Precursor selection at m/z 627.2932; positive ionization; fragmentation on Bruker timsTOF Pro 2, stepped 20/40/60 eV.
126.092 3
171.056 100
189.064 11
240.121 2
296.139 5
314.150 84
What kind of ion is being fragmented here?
[2M+H]+
Which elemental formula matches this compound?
C17H19N3O3
Count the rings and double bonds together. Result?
10
Inferred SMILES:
CC(CN(C(=O)c1ccc(-n2cccn2)cc1)C1CC1)C(=O)O
